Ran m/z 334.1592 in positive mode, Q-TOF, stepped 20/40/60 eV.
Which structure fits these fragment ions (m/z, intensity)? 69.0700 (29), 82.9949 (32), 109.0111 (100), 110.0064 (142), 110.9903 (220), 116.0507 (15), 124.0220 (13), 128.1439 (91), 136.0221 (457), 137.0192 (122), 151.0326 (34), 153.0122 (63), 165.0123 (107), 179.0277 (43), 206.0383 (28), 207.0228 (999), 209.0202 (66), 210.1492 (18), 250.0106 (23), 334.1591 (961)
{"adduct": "[M+H]+", "neutral_mass": "333.1511", "fragments": "179.0277 C8H7N2OS+; 165.0123 C7H5N2OS+; 153.0122 C6H5N2OS+; 137.0192 C6H5N2S+; 128.1439 C8H18N+", "formula": "C17H23N3O2S", "rdbe": "8", "name": "1-[2-(propan-2-yl)piperidin-1-yl]-3-[5-(thiophen-3-yl)-1,3,4-oxadiazol-2-yl]propan-1-one", "smiles": "CC(C)C1CCCCN1C(=O)CCc1nnc(-c2ccsc2)o1"}
